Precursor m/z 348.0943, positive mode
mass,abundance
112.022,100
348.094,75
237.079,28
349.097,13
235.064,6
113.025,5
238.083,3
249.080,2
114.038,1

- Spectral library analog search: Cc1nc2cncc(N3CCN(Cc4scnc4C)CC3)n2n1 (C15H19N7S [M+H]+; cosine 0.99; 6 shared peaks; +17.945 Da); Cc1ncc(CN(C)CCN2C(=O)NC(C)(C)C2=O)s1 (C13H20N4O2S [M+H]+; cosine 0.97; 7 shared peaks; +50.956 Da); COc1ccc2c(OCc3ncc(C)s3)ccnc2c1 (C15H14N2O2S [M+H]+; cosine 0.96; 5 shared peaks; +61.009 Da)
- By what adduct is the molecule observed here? [M+H]+
- Neutral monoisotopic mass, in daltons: 347.0859
- Elemental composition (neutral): C17H18ClN3OS
- Determine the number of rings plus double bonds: 10
- Groups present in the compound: tertiary amine, benzene ring, piperidine, thiazole, aryl chloride
- Proposed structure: Cc1ncc(CN2CCC(c3nc4cc(Cl)ccc4o3)CC2)s1
- Instrument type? Bruker timsTOF Pro 2
- Energy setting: 20 eV
- CCS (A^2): 180.6
